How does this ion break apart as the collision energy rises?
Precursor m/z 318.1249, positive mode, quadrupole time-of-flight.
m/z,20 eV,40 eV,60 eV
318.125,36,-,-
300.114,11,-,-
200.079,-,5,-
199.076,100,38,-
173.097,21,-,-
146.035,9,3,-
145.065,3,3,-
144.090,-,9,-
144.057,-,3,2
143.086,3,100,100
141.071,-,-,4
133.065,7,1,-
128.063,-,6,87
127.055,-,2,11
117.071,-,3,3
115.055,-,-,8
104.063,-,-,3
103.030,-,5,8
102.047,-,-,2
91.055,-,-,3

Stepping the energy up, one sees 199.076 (C13H11O2+) lose its lead to 143.086 (C11H11+).
Ion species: [M+H]+
Formula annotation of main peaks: 300.114 C19H14N3O+, 199.076 C13H11O2+, 173.097 C12H13O+, 143.086 C11H11+, 128.063 C10H8+, 127.055 C10H7+
Which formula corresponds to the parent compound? C19H15N3O2
Structure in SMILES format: CCc1ccc(-c2ccc(C(=O)Nc3ccc(C#N)cn3)o2)cc1
